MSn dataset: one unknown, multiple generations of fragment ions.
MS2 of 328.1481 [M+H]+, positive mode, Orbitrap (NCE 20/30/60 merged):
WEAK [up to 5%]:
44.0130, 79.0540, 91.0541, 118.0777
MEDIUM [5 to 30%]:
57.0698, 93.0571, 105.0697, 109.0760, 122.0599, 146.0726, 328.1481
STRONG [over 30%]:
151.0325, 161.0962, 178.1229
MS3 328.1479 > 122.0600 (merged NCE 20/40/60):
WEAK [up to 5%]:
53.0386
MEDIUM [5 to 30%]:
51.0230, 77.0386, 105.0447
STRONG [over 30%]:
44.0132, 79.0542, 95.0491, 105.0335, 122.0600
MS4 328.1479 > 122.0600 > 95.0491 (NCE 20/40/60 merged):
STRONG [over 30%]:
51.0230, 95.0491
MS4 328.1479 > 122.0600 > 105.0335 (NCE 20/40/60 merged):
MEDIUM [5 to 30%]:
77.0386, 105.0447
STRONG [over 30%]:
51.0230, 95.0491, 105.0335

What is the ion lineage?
C18H22N3OS+ -(C11H14N2S)-> C7H8NO+ -(CHN)-> C6H7O+
C18H22N3OS+ -(C11H14N2S)-> C7H8NO+ -(H3N)-> C7H5O+
Q: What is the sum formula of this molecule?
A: C18H21N3OS
Q: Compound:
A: Tenovin-3
Q: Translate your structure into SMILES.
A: CC(C)(C)c1ccc(C(=O)NC(=S)Nc2ccc(N)cc2)cc1
